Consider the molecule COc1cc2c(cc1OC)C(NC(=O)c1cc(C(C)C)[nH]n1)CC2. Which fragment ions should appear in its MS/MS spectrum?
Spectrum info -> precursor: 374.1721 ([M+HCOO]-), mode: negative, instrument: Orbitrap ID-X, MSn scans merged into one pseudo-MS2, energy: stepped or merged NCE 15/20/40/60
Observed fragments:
m/z (Th)	Abund	label
328.166	999	C18H22N3O3-
109.077	375	C6H9N2-
161.048	120	C9H7NO2-
176.071	96	C10H10NO2-
40.019	93	C2H2N-
162.056	63	C9H8NO2-
81.046	41
44.998	41
152.083	40	C7H10N3O-
65.014	40	C3HN2-
190.087	36	C11H12NO2-
41.998	34	CNO-
298.119	29	C16H16N3O3-
136.064	25	C7H8N2O-
67.030	22	C3H3N2-
